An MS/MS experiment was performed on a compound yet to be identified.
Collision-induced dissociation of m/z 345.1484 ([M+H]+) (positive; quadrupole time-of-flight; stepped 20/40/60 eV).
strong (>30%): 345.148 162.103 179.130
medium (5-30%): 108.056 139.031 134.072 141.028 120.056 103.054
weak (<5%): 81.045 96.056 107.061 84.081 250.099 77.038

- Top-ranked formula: C18H21ClN4O
- What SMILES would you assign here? Cc1cccc(CC(=O)NC2CCCN(c3cccnn3)C2)c1Cl
